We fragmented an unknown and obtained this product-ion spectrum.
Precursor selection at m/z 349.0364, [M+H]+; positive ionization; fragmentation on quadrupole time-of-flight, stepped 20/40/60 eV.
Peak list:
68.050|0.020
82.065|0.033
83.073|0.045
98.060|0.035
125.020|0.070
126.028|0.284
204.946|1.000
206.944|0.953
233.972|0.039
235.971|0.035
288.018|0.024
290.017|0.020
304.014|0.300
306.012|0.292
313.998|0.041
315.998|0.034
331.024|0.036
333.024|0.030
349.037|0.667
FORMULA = C13H15BrF2N2O2
GROUPS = amide, alcohol, tertiary amine, benzene ring, piperidine, aryl fluoride, aryl bromide
SMILES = NC(=O)C1(O)CCCN(Cc2c(F)ccc(Br)c2F)C1
